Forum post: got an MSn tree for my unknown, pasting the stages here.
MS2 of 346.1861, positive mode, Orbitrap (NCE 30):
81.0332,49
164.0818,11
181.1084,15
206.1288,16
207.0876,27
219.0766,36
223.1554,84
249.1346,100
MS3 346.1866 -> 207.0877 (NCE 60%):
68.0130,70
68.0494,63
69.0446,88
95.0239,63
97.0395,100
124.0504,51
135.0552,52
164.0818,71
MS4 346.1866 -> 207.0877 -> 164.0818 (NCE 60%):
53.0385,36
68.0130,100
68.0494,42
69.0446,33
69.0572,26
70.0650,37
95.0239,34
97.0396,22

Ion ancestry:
C17H24N5O3+ -(C8H13NO)-> C9H11N4O2+ -(CHNO)-> C8H10N3O+
1. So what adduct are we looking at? [M+H]+
2. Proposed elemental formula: C17H23N5O3
3. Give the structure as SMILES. CCCOc1nccnc1N1CCC(NC(=O)NCc2ccco2)C1
4. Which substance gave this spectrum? 1-[(FURAN-2-YL)METHYL]-3-[1-(3-PROPOXYPYRAZIN-2-YL)PYRROLIDIN-3-YL]UREA
